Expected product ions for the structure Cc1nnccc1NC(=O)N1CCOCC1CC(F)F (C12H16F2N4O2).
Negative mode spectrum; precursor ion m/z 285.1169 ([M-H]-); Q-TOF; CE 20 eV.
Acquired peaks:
80.0506 (2%) = C5H6N-
108.0573 (55%)
110.0611 (11%) = C6H8NO-
118.0403 (8%) = C6H4N3-
134.0357 (87%) = C6H4N3O-
154.0422 (20%)
158.0720 (24%)
177.0780 (4%) = C8H9N4O-
201.1152 (4%)
215.0937 (4%) = C11H11N4O-
217.1093 (3%) = C11H13N4O-
245.1055 (41%) = C12H13N4O2-
265.1118 (100%) = C12H14FN4O2-
285.1182 (82%) = C12H15F2N4O2-
Collision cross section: 162.4
